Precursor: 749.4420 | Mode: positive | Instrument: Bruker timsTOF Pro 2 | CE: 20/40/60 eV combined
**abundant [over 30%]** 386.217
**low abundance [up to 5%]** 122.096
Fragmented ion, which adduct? [2M+Na]+. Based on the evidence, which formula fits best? C18H29N5O3. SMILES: COC1CC(c2nc(C)no2)N(CC(=O)NC2CCN(C3CC3)CC2)C1.
